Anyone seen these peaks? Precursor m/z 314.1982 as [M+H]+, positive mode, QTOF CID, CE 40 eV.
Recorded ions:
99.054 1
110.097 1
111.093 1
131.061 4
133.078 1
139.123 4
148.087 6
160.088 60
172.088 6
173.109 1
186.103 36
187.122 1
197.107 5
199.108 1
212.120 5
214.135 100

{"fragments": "214.135 C13H16N3+; 186.103 C11H12N3+; 160.088 C9H10N3+", "formula": "C17H23N5O", "rdbe": "9", "smiles": "Cc1cc(C)c(C#N)c(N2CCCC(N3CCNCC3=O)C2)n1", "name": "4,6-dimethyl-2-[3-(2-oxopiperazin-1-yl)piperidin-1-yl]pyridine-3-carbonitrile"}
